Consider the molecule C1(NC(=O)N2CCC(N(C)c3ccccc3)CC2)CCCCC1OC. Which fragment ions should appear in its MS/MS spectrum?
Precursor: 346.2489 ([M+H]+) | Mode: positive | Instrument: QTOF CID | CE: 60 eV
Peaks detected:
189.103/750
172.113/51
146.097/412
132.081/999
131.074/168
130.066/78
118.065/85
117.058/66
108.081/88
106.066/58
93.058/95
92.063/51
91.055/93
84.081/336
81.070/66
79.055/43
